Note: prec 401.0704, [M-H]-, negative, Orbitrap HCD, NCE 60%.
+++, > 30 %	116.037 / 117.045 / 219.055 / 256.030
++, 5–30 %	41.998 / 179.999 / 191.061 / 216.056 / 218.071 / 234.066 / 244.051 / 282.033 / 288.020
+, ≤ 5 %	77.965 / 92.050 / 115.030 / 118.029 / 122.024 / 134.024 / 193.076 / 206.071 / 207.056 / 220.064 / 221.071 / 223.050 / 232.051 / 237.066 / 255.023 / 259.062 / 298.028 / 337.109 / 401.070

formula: C21H14N4O3S
smiles: N#Cc1ccc(NS(=O)(=O)c2cccc(-c3nc(-c4ccccc4)no3)c2)cc1
name: N-(4-CYANOPHENYL)-3-(3-PHENYL-1,2,4-OXADIAZOL-5-YL)BENZENE-1-SULFONAMIDE
